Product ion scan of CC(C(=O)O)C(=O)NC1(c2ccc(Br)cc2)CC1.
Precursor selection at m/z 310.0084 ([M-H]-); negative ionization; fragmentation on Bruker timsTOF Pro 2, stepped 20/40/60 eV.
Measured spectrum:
strong (>30%): 78.9184 [Br-]
medium (5-30%): 118.0307 [C7H4NO-] 236.9800 [C10H8BrNO-]
weak (<5%): 186.0911 [C12H12NO-]
